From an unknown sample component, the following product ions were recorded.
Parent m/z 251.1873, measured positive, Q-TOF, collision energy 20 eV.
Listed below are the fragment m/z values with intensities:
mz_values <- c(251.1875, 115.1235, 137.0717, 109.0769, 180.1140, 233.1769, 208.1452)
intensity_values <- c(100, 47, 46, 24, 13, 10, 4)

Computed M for [M+H]+: 251.1873 - 1.0073 = 250.1800
Mass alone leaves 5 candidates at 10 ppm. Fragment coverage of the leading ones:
C10H23FN4O2 -1.9 ppm, 33%
C13H22N4O +2.6 ppm, 100%
C11H27N2O2P -4.0 ppm, 33%
Formula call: C13H22N4O | +2.6 ppm | RDBE 5
My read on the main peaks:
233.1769 C13H21N4+, loss of water (H2O)
180.1140 C9H14N3O+, loss of C4H9N
137.0717 C7H9N2O+, loss of C6H14N2
115.1235 C6H15N2+, loss of C7H8N2O
109.0769 C6H9N2+, loss of C7H14N2O
Product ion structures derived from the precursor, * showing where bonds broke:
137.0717 *C(=O)Cn1nc(C)cc1C
115.1235 *N1CCN(CC)CC1
109.0769 *Cn1nc(C)cc1C
Everything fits CCN1CCN(C(=O)Cn2nc(C)cc2C)CC1, a C13H22N4O molecule.
